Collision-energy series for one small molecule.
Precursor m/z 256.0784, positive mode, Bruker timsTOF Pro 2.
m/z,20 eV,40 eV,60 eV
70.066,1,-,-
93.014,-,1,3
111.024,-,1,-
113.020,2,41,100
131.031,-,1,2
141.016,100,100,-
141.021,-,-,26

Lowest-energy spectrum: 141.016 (C7H3F2O+) on top. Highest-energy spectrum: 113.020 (C6H3F2+) on top.
Question: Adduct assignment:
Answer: [M+H]+
Question: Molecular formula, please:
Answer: C12H11F2NO3
Question: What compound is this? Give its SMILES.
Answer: O=C(O)CN(C(=O)c1cc(F)ccc1F)C1CC1
